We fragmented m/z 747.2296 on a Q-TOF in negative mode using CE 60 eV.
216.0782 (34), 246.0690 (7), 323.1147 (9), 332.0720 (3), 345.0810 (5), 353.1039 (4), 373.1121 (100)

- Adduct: [2M-H]-
- Deduce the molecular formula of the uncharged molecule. C18H16F2N4O3
- Main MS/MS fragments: 373.1121 C18H15F2N4O3-, 345.0810 C16H11F2N4O3-, 323.1147 C17H15N4O3-, 216.0782 C11H10N3O2-
- Compound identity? 1-cyclopropyl-N-{[5-(difluoromethoxy)pyridin-2-yl]methyl}-2-oxo-2,3-dihydro-1H-1,3-benzodiazole-5-carboxamide
- Please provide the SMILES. O=C(NCc1ccc(OC(F)F)cn1)c1ccc2c(c1)[nH]c(=O)n2C1CC1
